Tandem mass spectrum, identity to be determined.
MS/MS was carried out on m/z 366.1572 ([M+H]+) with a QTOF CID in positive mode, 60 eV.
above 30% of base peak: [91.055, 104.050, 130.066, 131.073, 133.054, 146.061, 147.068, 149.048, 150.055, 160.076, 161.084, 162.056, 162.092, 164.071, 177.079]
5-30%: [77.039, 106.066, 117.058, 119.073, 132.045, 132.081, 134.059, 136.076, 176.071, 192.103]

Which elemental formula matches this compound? C19H19N5O3. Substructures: amide; methoxy; benzene ring. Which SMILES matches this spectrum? COc1ccc2c(c1)N(C(=O)C(C)n1nnc(-c3ccccc3)n1)CCO2.
